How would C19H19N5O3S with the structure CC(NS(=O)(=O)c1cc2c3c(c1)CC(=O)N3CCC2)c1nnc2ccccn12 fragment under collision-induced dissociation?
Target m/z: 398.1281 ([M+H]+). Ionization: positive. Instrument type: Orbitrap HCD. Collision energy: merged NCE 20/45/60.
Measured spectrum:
ions:
  93.0447: 15
  96.0443: 9
  111.0552: 2
  120.0556: 100  # C6H6N3+
  146.0711: 42  # C8H8N3+
  172.0758: 29  # C11H10NO+
  188.0707: 20
  190.0863: 3
  236.0379: 9  # C11H10NO3S+
  398.1275: 38  # C19H20N5O3S+
